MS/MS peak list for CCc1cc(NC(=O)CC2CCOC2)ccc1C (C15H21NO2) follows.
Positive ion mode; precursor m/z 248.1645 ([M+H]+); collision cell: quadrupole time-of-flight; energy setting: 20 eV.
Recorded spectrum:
m/z, height [%], annotation
136.112, 100, C9H14N+
248.165, 45, C15H22NO2+
69.034, 17, C4H5O+
113.060, 12, C6H9O2+
134.097, 6, C9H12N+
162.091, 5, C10H12NO+
230.154, 3, C15H20NO+
CCS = 163.0
